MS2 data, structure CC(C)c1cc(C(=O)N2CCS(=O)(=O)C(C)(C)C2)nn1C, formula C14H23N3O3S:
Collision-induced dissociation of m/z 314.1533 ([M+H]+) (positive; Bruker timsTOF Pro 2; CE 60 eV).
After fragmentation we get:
80.0502 27
81.0457 80
82.0654 23
93.0452 47
107.0609 69
108.0689 401
136.0638 379
151.0873 999
CCS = 174.5
